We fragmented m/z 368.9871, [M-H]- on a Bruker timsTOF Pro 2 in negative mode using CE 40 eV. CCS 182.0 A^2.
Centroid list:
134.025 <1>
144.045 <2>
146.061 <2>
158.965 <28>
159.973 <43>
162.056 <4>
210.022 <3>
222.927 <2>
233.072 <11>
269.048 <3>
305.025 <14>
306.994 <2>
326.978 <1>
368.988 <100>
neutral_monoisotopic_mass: 369.9946
Annotated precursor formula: C15H11Cl2N2O3S-
Peak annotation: 159.973 C6H4Cl2N-
Can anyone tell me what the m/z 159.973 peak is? C6H4Cl2N-
The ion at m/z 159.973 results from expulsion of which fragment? C9H7NO3S
Formula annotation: C15H12Cl2N2O3S
Rings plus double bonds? 10
What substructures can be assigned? lactam; aniline nitrogen; sulfonamide; benzene ring; aryl chloride
Molecular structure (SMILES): O=C1CCc2cc(S(=O)(=O)Nc3ccc(Cl)c(Cl)c3)ccc2N1
Which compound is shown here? N-(3,4-dichlorophenyl)-2-oxo-1,2,3,4-tetrahydroquinoline-6-sulfonamide
